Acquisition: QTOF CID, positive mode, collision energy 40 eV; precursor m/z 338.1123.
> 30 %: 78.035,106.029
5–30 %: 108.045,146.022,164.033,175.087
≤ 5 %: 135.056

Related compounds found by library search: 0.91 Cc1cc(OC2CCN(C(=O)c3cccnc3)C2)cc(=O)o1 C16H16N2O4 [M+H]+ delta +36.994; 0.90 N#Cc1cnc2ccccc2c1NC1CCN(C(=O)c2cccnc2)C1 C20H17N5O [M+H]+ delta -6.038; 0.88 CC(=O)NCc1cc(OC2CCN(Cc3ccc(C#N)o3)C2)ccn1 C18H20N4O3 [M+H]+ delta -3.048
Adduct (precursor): [M+H]+
Formula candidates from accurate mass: C10H19N5O6S (-1.7 ppm), C16H14F3N3O2 (+3.6 ppm), C18H15N3O4 (-3.7 ppm), C8H18F3N5O4S (+5.5 ppm); 71 CHNOPSFCl formulas within 10 ppm
Which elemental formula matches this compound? C16H14F3N3O2
Peak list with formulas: 175.087 C10H11N2O+, 164.033 C6H5F3NO+, 146.022 C6H3F3N+, 108.045 C6H6NO+, 106.029 C6H4NO+
What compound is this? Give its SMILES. O=C(c1cccnc1)N1CCC(Oc2ccc(C(F)(F)F)cn2)C1
